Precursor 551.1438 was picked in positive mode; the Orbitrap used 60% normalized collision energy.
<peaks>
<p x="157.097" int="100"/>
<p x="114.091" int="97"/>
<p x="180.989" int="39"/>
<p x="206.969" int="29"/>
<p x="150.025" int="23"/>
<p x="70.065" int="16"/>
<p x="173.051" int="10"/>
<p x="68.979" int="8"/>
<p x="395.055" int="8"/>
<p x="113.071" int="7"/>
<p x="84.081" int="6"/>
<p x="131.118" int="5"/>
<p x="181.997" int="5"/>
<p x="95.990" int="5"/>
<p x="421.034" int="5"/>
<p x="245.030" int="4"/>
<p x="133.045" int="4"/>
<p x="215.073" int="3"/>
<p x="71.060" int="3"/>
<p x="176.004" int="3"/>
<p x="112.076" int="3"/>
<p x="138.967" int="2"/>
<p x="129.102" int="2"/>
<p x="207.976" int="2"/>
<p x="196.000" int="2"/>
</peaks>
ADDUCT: [M+H]+
FORMULA: C25H23FN8O2S2
FRAGMENTS: 180.989 C7H5N2S2+, 157.097 C7H13N2O2+, 114.091 C6H12NO+
SMILES: C1COCCN1CCNC(=O)Nc1nc2ccc(Sc3nnc4ccc(-c5ccc(F)cc5)nn34)cc2s1
